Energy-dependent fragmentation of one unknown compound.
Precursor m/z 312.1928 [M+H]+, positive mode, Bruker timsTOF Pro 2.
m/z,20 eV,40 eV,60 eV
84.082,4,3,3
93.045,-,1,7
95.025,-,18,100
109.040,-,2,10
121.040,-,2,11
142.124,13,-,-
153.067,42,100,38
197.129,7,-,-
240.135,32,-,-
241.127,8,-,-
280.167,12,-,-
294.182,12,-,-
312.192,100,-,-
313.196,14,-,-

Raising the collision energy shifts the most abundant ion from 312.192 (C15H26N3O4+) to 95.025 (C4H3N2O+).
Give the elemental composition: C15H25N3O4. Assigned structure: O1C(COC)CN(C(=O)c2ccn(CCOC)n2)CC1(C)C.
